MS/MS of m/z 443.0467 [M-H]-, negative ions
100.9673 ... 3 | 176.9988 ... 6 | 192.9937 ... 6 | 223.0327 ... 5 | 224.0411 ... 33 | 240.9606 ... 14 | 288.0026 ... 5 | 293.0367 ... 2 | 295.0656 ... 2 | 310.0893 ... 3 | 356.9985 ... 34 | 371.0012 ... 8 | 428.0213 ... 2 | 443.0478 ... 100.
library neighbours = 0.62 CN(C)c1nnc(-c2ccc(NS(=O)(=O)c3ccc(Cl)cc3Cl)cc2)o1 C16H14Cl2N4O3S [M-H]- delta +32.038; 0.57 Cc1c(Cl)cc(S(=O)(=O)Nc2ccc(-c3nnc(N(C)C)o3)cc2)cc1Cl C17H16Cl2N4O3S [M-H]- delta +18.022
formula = C17H15F3N4O3S2
precursor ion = C17H14F3N4O3S2-
groups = aniline nitrogen, sulfonamide, thioether, benzene ring, trifluoromethyl
smiles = CN(C)c1nnc(-c2ccc(NS(=O)(=O)c3ccc(SC(F)(F)F)cc3)cc2)o1
instrument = Bruker timsTOF Pro 2
collision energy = 20/40/60 eV combined
ccs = 204.5
